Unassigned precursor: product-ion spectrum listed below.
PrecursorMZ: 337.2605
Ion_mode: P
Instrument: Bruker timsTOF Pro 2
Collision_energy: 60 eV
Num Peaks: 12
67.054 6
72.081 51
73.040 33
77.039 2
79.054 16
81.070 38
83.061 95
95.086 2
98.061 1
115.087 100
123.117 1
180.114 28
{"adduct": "[M+H]+", "neutral_mass": "336.2525", "formula": "C18H32N4O2", "rdbe": "5", "groups": "alcohol; urea; imidazole", "smiles": "Cc1nccn1CC(C)CNC(=O)NC(C)(CO)C1CCCCC1"}
